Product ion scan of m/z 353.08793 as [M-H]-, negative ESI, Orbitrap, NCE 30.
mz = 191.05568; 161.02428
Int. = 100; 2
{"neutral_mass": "354.0951", "formula": "C16H18O9", "fragments": "191.05568 C7H11O6-", "neutral_losses": "C9H6O3 (a caffeoyl unit) to 191.05568", "diagnostic_ions": "191.05568 = quinate", "class": "Organic oxygen compounds > Organooxygen compounds > Alcohols and polyols", "np_class": "Shikimates and Phenylpropanoids > Phenylpropanoids (C6-C3) > Cinnamic acids and derivatives", "smiles": "O=C(C=Cc1ccc(O)c(O)c1)OC1CC(O)(C(=O)O)CC(O)C1O"}
